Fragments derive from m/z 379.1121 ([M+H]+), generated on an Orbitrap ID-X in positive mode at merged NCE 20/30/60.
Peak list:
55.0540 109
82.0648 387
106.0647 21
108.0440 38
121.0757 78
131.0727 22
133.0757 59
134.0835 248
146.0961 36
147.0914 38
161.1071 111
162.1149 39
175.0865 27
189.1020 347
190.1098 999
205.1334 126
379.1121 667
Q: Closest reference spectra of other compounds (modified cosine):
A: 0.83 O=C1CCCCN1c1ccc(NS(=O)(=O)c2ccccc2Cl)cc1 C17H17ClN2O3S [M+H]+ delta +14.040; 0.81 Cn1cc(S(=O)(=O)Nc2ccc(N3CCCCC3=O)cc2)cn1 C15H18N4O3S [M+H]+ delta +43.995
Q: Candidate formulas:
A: C18H19FN2O4S (-0.4 ppm), C13H22F3O7P (-1.9 ppm), C12H23N6O2PS2 (-3.5 ppm), C15H26ClF3OS2 (-4.6 ppm), C16H19ClN6OS (+4.9 ppm); 79 CHNOPSFCl formulas within 5 ppm
Q: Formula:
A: C18H19FN2O4S
Q: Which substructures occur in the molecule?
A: lactam, methoxy, aniline nitrogen, sulfonamide, benzene ring, aryl fluoride
Q: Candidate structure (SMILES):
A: c1(NS(=O)(=O)c2cc(F)ccc2OC)ccc(N2CCCCC2=O)cc1
